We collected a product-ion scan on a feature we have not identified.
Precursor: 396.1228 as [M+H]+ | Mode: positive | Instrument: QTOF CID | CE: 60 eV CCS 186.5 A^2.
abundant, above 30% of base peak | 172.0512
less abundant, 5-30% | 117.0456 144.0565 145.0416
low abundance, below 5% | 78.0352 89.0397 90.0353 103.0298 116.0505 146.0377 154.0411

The [M+H]+ assignment implies a neutral mass of 396.1228 - 1.0073 = 395.1155 Da.
149 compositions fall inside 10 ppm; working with C20H18ClN5O2 (+1.6 ppm; RDBE 14).
My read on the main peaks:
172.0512 C9H6N3O+, loss of C11H13ClN2O
144.0565 C8H6N3+, loss of C12H13ClN2O2
117.0456 C7H5N2+, loss of C13H14ClN3O2
116.0505 C8H6N+, loss of C12H13ClN4O2
90.0353 C6H4N+, loss of C14H15ClN4O2
The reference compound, CN(C(=O)c1cccnc1-n1cccn1)C1CCN(c2ccccc2Cl)C1=O, has the formula C20H18ClN5O2.
